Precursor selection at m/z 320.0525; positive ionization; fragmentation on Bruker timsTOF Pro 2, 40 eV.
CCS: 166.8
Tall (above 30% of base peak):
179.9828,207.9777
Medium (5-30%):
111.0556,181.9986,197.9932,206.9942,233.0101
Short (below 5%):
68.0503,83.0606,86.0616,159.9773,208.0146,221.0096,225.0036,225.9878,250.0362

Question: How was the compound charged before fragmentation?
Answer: [M+H]+
Question: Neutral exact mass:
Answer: 319.0448
Question: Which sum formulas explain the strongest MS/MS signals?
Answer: 221.0096 C8H5ClF3N2+; 207.9777 C7H2ClF3NO+; 206.9942 C7H3ClF3N2+; 181.9986 C6H4ClF3N+; 179.9828 C6H2ClF3N+
Question: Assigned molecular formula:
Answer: C11H9ClF3N5O
Question: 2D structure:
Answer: Cn1cc(CNC(=O)c2ncc(C(F)(F)F)cc2Cl)nn1
Question: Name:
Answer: 3-chloro-N-[(1-methyl-1H-1,2,3-triazol-4-yl)methyl]-5-(trifluoromethyl)pyridine-2-carboxamide
